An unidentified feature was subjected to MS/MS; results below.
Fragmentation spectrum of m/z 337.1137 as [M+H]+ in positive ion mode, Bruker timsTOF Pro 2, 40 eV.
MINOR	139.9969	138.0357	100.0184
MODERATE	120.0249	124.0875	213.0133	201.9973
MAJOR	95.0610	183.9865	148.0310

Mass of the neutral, [M+H]+ basis: 337.1137 - 1.0073 = 336.1064 Da
85 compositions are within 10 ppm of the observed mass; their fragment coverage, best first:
C15H17FN4O2S +2.4 ppm, 100%
C16H21N2O2PS +0.9 ppm, 99%
C13H22FN2O3PS -2.5 ppm, 99%
NOTE: C15H17FN4O2S and C16H21N2O2PS tie on coverage -> reporting C15H17FN4O2S (+2.4 ppm, RDBE 9)
Peak-by-peak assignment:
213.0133 C8H6FN2O2S+, loss of C7H12N2
201.9973 C10H4NO2S+, loss of C5H14FN3
183.9865 C7H3FNO2S+, loss of C8H15N3
139.9969 C6H3FNS+, loss of C9H15N3O2
124.0875 C6H10N3+, loss of C9H8FNO2S
120.0249 C7H3FN+, loss of C8H15N3O2S
Assigned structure CCCN(Cc1cnn(C)c1)S(=O)(=O)c1cccc(F)c1C#N; molecular formula C15H17FN4O2S.
